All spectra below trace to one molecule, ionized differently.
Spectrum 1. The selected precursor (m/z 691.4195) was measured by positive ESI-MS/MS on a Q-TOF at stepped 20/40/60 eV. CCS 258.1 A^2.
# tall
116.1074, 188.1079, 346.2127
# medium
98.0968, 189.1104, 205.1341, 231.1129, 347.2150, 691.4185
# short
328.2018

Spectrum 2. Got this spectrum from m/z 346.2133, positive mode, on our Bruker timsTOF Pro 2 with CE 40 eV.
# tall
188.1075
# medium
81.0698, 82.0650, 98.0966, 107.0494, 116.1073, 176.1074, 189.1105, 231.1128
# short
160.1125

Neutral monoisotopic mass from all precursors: 345.2061 from 691.4195 as [2M+H]+, 345.2060 from 346.2133 as [M+H]+.
formula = C19H27N3O3
fragments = from the [M+H]+ precursor, 188.1075 C12H14NO+, 116.1073 C6H14NO+, 107.0494 C7H7O+, 98.0966 C6H12N+, 82.0650 C5H8N+
smiles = O=C(NCc1ccc(N2CCCCC2=O)cc1)NC1CCCCC1O
